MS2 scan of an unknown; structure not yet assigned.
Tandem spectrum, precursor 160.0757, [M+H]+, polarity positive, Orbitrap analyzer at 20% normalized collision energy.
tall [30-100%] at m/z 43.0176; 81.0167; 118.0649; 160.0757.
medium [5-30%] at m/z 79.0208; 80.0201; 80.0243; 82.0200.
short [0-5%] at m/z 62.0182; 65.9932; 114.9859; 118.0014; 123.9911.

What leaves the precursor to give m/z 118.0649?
C2H2O
What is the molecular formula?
C10H9NO
What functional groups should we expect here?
ketone, benzene ring, indole
Top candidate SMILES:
c1(C(C)=O)c[nH]c2ccccc12
Name:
3-Acetylindole
Organism(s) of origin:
Strychnos cathayensis
